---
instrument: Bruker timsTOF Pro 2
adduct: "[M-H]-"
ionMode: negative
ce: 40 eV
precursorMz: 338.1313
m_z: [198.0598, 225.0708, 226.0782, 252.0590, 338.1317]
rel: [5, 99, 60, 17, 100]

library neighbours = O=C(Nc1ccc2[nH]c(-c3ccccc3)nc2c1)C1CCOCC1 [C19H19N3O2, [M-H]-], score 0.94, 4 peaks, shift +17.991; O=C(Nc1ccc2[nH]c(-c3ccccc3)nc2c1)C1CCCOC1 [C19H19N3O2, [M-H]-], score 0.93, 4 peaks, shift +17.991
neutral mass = 339.1383
formula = C19H18FN3O2
smiles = O=C(Nc1ccc(-c2nc3cc(F)ccc3[nH]2)cc1)C1CCOCC1
